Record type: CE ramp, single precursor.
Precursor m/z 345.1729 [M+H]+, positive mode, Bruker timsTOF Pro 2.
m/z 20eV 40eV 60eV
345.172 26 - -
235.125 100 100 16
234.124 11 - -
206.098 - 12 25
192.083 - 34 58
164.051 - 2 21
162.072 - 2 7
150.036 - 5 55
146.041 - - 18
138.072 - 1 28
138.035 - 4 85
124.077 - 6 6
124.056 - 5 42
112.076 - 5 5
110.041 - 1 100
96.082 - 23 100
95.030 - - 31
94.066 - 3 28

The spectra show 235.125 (C13H16FN2O+) as the strongest signal at low energy, with 96.082 (C6H10N+) taking its place at high energy.
1. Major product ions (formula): 235.125 C13H16FN2O+; 234.124 C12H16N3O2+; 206.098 C12H13FNO+; 192.083 C11H11FNO+; 164.051 C9H7FNO+; 150.036 C8H5FNO+; 146.041 C9H5FN+; 138.072 C8H9FN+
2. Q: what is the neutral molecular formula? C18H21FN4O2
3. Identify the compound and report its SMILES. O=C(Nc1cccc(F)c1)C1CCN(Cc2noc(C3CC3)n2)CC1
